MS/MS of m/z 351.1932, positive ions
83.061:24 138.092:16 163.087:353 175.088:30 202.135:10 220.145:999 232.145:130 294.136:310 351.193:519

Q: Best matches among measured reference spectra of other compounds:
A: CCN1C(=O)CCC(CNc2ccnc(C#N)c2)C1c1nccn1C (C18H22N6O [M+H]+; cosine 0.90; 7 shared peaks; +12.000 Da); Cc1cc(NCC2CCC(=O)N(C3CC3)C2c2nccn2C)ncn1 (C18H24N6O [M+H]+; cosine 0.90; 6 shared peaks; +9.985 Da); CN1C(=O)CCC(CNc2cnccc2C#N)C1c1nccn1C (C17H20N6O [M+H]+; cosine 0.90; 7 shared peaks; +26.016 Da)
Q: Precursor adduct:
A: [M+H]+
Q: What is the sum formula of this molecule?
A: C19H22N6O
Q: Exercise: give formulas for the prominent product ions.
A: 294.136 C16H16N5O+; 232.145 C13H18N3O+; 220.145 C12H18N3O+; 175.088 C10H11N2O+; 163.087 C9H11N2O+
Q: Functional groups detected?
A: lactam; nitrile; pyridine; imidazole
Q: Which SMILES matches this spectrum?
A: Cn1ccnc1C1C(CNc2cccnc2C#N)CCC(=O)N1C1CC1
Q: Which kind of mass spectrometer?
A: Bruker timsTOF Pro 2
Q: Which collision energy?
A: 20 eV
Q: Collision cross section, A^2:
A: 180.5
